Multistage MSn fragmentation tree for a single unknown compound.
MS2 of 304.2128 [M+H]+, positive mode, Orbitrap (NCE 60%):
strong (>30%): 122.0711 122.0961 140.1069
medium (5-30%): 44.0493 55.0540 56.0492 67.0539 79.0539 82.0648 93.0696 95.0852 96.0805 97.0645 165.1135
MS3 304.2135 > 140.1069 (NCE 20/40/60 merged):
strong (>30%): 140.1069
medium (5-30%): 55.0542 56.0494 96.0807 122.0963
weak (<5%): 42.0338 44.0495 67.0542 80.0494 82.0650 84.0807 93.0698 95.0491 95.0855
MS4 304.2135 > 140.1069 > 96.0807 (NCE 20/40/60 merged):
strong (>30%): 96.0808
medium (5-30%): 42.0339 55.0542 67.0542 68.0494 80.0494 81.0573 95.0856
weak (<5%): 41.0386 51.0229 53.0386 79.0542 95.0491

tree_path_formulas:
C16H26N5O+ -(C8H12N4)-> C8H14NO+ -(C2H4O)-> C6H10N+
1. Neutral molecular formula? C16H25N5O
2. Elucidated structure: O=C(CCC1CCNCC1)N1CCN(c2cnccn2)CC1
